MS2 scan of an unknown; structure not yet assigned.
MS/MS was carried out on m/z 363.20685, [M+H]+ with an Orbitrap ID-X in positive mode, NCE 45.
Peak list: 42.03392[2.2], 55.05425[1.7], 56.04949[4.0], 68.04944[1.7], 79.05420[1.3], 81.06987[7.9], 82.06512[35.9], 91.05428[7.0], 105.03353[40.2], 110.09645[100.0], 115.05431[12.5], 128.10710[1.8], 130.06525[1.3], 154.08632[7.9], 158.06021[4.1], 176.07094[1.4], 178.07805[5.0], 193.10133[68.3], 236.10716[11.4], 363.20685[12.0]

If [M+H]+ is correct, the neutral compound is 363.20685 - 1.0073 = 362.1996 Da.
22 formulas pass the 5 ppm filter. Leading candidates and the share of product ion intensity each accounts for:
C14H28FN6O2P +0.1 ppm, 96%
C23H26N2O2 +0.4 ppm, 100%
C16H23FN8O +4.7 ppm, 93%
Fragments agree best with C23H26N2O2, which has 12 rings plus double bonds and a +0.4 ppm error.
My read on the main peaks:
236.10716 C16H14NO+, loss of C7H13NO
193.10133 C15H13+, loss of C8H14N2O2
115.05431 C9H7+, loss of C14H20N2O2
110.09645 C7H12N+, loss of C16H15NO2
82.06512 C5H8N+, loss of C18H19NO2
Putative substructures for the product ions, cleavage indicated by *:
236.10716 *C(=O)N1CCc2ccccc2C1c1ccccc1
193.10133 *CCc1ccccc1C(*)c1ccccc1
110.09645 *C1CN2CCC1CC2
82.06512 *C1CCN(*)CC1
It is Solifenacin, C23H26N2O2; SMILES string O=C(OC1CN2CCC1CC2)N1CCc2ccccc2C1c1ccccc1.
How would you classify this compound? Tetrahydroisoquinolines / 1-phenyltetrahydroisoquinolines
